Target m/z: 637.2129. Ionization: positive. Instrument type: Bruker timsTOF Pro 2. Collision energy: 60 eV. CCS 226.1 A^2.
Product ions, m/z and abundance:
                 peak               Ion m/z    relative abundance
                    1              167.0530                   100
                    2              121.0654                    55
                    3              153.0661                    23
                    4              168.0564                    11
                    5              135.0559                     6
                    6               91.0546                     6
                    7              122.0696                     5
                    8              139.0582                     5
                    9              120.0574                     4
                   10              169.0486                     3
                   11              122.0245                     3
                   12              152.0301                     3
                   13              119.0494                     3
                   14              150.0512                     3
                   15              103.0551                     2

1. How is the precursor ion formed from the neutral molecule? [2M+H]+
2. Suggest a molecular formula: C16H18N2O3S
3. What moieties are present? amide, benzene ring, pyridine
4. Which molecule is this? 3-hydroxy-N-[1-(4-methanesulfinylphenyl)ethyl]-N-methylpyridine-2-carboxamide
5. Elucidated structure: CC(c1ccc(S(C)=O)cc1)N(C)C(=O)c1ncccc1O
